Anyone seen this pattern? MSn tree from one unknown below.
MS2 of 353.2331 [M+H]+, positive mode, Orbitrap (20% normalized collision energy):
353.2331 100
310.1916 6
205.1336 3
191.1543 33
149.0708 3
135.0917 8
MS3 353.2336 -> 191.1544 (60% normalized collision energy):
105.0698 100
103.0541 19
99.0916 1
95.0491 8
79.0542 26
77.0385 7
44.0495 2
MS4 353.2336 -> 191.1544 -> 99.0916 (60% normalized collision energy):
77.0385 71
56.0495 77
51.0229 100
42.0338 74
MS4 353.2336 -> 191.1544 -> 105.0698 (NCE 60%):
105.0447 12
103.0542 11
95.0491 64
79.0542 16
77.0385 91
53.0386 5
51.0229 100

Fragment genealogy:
C21H29N4O+ -(C9H10N2O)-> C12H19N2+ -(C7H8)-> C5H11N2+
C21H29N4O+ -(C9H10N2O)-> C12H19N2+ -(C4H10N2)-> C8H9+
Formula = C21H28N4O
Smiles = O=C(Cc1cnn2c1CCCC2)N1CCN(CCc2ccccc2)CC1
